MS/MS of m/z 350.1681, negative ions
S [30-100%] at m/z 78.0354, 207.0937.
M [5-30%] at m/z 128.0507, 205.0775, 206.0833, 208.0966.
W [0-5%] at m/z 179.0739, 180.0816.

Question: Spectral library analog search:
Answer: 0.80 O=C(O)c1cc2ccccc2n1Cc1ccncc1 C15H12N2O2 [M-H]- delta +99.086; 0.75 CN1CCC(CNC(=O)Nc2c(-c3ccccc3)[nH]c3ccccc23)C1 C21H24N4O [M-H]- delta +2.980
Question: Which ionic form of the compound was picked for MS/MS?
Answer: [M-H]-
Question: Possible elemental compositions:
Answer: C21H22FN3O (+2.0 ppm), C13H23F6N3O (+2.4 ppm), C19H27FNO2P (-2.8 ppm), C10H24F3N5O5 (+6.9 ppm); 41 CHNOPSFCl formulas within 10 ppm
Question: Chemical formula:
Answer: C21H22FN3O
Question: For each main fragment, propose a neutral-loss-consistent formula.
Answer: 205.0775 C14H9N2-; 128.0507 C9H6N-; 78.0354 C5H4N-
Question: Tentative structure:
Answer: O=C(NCCC1(F)CCC1)c1cc2ccccc2n1Cc1ccncc1
Question: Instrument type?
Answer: Bruker timsTOF Pro 2
Question: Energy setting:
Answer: 40 eV
Question: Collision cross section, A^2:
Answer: 188.3
